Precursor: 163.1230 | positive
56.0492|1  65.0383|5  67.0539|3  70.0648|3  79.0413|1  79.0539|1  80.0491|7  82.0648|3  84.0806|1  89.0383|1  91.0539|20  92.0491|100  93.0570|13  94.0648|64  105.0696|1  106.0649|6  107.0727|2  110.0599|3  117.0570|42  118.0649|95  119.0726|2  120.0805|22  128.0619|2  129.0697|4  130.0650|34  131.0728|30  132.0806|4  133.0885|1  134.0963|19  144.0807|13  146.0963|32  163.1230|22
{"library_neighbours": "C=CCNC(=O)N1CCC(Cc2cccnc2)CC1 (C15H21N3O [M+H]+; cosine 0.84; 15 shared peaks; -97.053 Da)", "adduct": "[M+H]+", "formula": "C10H14N2", "fragments": "146.0963 C10H12N+; 131.0728 C9H9N+; 130.0650 C9H8N+; 120.0805 C8H10N+; 118.0649 C8H8N+; 117.0570 C8H7N+; 94.0648 C6H8N+; 92.0491 C6H6N+", "smiles": "n1cccc(C2CCCCN2)c1", "reported_from": "Nicotiana glauca, Anabasis aphylla, Nicotiana tabacum, Duboisia myoporoides and 62 more", "instrument": "Orbitrap ID-X", "collision_energy": "NCE 45"}
